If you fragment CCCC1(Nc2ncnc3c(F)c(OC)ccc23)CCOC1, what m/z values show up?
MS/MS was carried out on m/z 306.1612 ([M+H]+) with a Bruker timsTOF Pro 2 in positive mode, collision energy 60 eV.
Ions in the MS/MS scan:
strong (>30%): 151.055 179.049
medium (5-30%): 124.044 177.046 [C9H6FN2O+] 194.073 [C9H9FN3O+] 162.023 [C8H3FN2O+] 134.028 [C7H3FN2+]
weak (<5%): 97.033 123.036
Ion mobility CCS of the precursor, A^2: 172.3
